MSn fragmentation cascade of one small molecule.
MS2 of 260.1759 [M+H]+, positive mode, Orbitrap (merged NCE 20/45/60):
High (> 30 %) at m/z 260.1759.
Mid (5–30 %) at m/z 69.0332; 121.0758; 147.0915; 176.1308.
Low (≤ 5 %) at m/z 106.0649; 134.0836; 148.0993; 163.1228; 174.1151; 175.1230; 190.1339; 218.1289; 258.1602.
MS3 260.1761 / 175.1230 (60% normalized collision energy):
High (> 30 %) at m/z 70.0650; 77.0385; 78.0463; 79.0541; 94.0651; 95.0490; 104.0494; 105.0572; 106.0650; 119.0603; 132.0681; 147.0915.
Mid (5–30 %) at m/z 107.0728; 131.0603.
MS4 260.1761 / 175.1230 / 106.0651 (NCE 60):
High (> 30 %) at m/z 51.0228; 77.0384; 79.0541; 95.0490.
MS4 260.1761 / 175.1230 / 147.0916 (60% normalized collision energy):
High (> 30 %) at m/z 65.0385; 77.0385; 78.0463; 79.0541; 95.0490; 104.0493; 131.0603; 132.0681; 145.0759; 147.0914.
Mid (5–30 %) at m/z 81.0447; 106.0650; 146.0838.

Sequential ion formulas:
C15H22N3O+, minus C4H7NO gives C11H15N2+, minus C4H7N gives C7H8N+
C15H22N3O+, minus C4H7NO gives C11H15N2+, minus C2H4 gives C9H11N2+
Question: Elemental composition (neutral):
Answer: C15H21N3O
Question: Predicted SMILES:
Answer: Cc1cc(CNC(=O)C2CC2)cc(N2CCCC2)n1
